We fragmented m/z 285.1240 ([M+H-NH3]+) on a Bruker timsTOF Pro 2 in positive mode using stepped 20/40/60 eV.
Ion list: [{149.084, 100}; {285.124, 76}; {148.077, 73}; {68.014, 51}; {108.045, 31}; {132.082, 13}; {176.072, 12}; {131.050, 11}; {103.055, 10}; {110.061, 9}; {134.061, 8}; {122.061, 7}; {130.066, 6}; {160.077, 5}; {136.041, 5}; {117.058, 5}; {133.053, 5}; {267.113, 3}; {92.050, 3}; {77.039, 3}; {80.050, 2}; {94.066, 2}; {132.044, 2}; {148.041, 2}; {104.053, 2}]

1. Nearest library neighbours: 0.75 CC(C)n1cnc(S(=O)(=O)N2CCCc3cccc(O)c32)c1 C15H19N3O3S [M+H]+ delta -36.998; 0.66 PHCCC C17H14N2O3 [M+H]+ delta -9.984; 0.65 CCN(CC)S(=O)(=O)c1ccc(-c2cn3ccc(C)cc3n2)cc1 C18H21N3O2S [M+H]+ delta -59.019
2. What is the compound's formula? C16H19N3O3
3. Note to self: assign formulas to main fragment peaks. 149.084 C9H11NO+; 148.077 C9H10NO+; 132.082 C9H10N+; 108.045 C6H6NO+; 68.014 C3H2NO+
4. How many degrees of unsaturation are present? 9
5. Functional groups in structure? amide; phenol; primary amine; benzene ring
6. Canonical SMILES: CC(C)(N)c1cc(C(=O)N2CCCc3cccc(O)c32)on1
